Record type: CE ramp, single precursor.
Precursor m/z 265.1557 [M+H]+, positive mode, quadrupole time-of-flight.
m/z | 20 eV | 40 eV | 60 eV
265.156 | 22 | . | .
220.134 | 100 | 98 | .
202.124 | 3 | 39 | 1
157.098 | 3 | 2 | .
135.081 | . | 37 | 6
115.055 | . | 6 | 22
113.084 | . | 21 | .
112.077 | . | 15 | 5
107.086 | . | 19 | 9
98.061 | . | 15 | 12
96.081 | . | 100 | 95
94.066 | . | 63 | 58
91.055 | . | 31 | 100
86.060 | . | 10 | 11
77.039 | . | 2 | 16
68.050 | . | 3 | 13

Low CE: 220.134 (C13H18NO2+) most intense. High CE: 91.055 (C7H7+) most intense.
{"fragments": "220.134 C13H18NO2+; 202.124 C13H16NO+; 135.081 C9H11O+; 115.055 C9H7+; 113.084 C6H11NO+; 112.077 C6H10NO+; 107.086 C8H11+; 98.061 C5H8NO+", "formula": "C14H20N2O3", "smiles": "c1cc(C)ccc1OCCN1CC(O)CC1C(N)=O", "name": "4-hydroxy-1-[2-(4-methylphenoxy)ethyl]pyrrolidine-2-carboxamide"}
